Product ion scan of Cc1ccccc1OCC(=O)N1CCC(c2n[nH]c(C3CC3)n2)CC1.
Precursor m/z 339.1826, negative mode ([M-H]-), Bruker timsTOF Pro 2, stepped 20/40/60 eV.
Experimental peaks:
>30%: 191.130, 339.182. 5-30%: 107.050, 134.072, 189.115. <5%: 147.079, 161.083, 162.103.
